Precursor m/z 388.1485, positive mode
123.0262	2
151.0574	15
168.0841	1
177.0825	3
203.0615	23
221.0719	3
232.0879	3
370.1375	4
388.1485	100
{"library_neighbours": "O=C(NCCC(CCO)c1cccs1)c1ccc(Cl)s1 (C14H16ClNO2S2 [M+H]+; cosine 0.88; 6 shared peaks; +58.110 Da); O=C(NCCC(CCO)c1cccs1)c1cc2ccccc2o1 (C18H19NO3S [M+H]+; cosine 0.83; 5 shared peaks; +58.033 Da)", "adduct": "[M+H]+", "candidate_formulas": "C10H20F3N9O2S (-0.1 ppm), C20H22FN3O2S (-1.2 ppm), C15H31ClNO4PS (+3.2 ppm); 55 CHNOPSFCl formulas within 5 ppm", "formula": "C20H22FN3O2S", "neutral_losses": "H2O (water) to 370.1375", "smiles": "O=C(NCCC(CCO)c1cccs1)c1cc(-c2ccc(F)cc2)nn1C", "instrument": "Orbitrap ID-X", "collision_energy": "20% (normalized)"}
